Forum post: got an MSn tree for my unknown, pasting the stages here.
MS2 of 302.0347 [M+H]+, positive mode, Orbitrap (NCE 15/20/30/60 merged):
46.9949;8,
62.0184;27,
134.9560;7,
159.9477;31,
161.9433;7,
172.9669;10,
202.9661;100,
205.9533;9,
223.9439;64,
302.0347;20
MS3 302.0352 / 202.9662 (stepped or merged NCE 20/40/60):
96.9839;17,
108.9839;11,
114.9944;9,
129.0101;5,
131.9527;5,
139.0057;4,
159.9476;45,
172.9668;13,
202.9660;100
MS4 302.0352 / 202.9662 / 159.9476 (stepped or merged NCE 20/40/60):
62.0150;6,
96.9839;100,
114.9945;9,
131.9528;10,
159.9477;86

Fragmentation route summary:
C13H14Cl2NO3+, minus C5H9NO gives C8H5Cl2O2+, minus C2H3O gives C6H2Cl2O+
Predicted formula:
C13H13Cl2NO3
Molecular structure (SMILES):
COc1cc(Cl)c(Cl)cc1C(=O)N1C2COCC1C2
